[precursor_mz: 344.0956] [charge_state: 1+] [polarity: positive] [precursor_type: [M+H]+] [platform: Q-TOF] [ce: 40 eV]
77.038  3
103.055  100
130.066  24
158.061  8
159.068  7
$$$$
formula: C18H17NO4S
smiles: O=S(=O)(CCOc1ccccc1)Cc1coc(-c2ccccc2)n1
